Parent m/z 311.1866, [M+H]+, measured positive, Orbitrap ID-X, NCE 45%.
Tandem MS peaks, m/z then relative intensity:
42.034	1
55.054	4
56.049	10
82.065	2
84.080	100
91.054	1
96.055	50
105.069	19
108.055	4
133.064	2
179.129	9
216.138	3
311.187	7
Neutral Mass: 310.1794
Formula: C18H22N4O
Fragments: 179.129 C9H15N4+, 105.069 C8H9+, 96.055 C4H6N3+, 84.080 C5H10N+, 56.049 C3H6N+
Smiles: C(CC(=O)N1CCC(Nc2ccncn2)CC1)c1ccccc1
